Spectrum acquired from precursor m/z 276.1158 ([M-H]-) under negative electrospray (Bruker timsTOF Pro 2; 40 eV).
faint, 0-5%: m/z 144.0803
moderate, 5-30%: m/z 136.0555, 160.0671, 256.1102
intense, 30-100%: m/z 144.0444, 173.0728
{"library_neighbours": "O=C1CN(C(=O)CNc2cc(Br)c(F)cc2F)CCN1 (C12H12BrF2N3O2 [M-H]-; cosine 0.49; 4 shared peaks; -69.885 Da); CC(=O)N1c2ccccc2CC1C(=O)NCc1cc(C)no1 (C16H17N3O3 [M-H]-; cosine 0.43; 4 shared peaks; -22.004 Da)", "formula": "C14H16FN3O2", "fragments": "256.1102 C14H14N3O2-, 144.0444 C9H6NO-, 136.0555 C8H7FN-", "name": "N-(5-fluoro-1,2,3,4-tetrahydroisoquinolin-6-yl)-5-oxopyrrolidine-2-carboxamide", "smiles": "O=C1CCC(C(=O)Nc2ccc3c(c2F)CCNC3)N1"}
